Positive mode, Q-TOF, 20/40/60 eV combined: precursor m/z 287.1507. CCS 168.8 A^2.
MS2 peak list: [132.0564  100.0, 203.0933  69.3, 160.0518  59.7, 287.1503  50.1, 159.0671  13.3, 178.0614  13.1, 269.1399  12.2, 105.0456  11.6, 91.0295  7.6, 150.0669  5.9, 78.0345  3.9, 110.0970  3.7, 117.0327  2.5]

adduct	[M+H]+
formula	C15H18N4O2
groups	amide, pyridine, morpholine, imidazole
smiles	Cn1cnc2c(C(=O)N3CCOC(C4CC4)C3)ccnc21
